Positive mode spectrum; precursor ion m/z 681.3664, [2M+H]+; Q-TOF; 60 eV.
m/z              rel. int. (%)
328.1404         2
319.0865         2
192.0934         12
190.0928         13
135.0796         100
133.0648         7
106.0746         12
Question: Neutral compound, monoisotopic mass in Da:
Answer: 340.1787
Question: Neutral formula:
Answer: C20H24N2O3
Question: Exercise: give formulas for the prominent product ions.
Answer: 135.0796 C9H11O+; 133.0648 C9H9O+
Question: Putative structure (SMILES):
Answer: Cc1ccc(CNC(=O)N2CCC(Oc3ccccc3)C2)c(OC)c1
Question: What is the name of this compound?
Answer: (3R)-N-[(2-methoxy-4-methylphenyl)methyl]-3-phenoxypyrrolidine-1-carboxamide
